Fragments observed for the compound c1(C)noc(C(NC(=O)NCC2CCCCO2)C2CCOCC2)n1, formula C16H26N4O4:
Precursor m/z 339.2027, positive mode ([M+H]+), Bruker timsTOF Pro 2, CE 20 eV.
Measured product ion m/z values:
s [over 30%]	114.0921 [C6H12NO+], 198.1245 [C9H16N3O2+]
m [5 to 30%]	97.0660 [C6H9O+], 116.1076 [C6H14NO+], 339.2033 [C16H27N4O4+]
w [up to 5%]	142.0869 [C7H12NO2+]
CCS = 182.7
